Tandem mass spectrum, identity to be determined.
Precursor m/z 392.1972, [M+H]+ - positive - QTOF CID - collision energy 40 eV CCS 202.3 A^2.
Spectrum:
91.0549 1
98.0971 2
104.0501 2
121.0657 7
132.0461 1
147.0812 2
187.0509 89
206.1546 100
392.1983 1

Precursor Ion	C23H26N3O3+
Fragments	206.1546 C13H20NO+, 187.0509 C10H7N2O2+, 121.0657 C8H9O+
Formula	C23H25N3O3
Rdbe	13
Smiles	COc1ccccc1CC1CCN(C(=O)c2nn(-c3ccccc3)cc2O)CC1
